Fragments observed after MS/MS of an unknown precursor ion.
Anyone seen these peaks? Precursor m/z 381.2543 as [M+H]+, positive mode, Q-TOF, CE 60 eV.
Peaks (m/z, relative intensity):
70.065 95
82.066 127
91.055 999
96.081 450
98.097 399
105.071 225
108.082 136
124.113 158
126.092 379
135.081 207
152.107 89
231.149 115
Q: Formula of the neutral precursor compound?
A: C24H32N2O2
Q: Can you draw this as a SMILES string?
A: Cc1ccc(OCCCN2CCC(C(=O)NCc3ccccc3)CC2)cc1C
